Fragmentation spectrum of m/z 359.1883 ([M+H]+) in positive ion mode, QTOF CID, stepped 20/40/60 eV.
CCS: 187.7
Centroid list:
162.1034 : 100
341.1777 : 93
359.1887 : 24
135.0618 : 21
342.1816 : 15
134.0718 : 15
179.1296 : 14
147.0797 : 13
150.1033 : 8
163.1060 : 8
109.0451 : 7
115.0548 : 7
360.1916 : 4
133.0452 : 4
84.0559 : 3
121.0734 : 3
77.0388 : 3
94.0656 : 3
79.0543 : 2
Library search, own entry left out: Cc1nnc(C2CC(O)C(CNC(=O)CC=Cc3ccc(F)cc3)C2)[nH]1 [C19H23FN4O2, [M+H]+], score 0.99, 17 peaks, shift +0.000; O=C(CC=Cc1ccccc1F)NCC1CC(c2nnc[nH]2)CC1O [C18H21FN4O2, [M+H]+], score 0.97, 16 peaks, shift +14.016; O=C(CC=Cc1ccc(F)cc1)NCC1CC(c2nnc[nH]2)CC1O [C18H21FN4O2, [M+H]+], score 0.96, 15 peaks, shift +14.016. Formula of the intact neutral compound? C19H23FN4O2. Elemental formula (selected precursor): C19H24FN4O2+. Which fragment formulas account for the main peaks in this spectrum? 341.1777 C19H22FN4O+, 179.1296 C9H15N4+, 147.0797 C10H11O+, 135.0618 C9H8F+, 134.0718 C7H8N3+. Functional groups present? amide; alcohol; benzene ring; aryl fluoride. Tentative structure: Cc1nnc(C2CC(O)C(CNC(=O)CC=Cc3ccccc3F)C2)[nH]1.
